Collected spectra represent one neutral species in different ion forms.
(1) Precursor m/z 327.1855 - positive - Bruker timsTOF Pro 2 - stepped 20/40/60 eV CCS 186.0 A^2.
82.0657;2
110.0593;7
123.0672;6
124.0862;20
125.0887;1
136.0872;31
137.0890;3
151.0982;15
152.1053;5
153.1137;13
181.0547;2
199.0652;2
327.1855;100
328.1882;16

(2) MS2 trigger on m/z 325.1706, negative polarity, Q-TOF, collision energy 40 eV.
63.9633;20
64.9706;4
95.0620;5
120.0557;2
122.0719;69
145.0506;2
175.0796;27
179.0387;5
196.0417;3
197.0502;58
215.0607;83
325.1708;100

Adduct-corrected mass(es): 326.1782 from 327.1855 as [M+H]+; 326.1779 from 325.1706 as [M-H]-.
formula: C15H26N4O2S
fragments: from the [M+H]+ precursor, 153.1137 C7H13N4+; 151.0982 C7H11N4+; 136.0872 C7H10N3+; 124.0862 C6H10N3+; 123.0672 C5H7N4+
smiles: O=S(=O)(CCC1CCCCC1)NCc1nnc2n1CCCC2
name: 2-cyclohexyl-N-({5H,6H,7H,8H-[1,2,4]triazolo[4,3-a]pyridin-3-yl}methyl)ethane-1-sulfonamide
